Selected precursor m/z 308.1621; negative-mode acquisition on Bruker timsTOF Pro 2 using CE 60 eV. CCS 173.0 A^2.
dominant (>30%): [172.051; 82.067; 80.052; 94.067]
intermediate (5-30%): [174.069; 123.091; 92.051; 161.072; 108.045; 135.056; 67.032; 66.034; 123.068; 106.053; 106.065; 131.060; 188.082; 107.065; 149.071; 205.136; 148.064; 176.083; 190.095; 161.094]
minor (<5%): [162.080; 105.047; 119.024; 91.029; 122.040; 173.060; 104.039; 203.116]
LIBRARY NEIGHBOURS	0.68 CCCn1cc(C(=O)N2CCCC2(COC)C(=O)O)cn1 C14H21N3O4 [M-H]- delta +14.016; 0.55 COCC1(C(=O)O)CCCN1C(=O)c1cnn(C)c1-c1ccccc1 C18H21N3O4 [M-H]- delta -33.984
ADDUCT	[M-H]-
FORMULA	C15H23N3O4
RDBE	6
SMILES	COCC1(C(=O)O)CCCN1C(=O)c1cnn(CC(C)C)c1
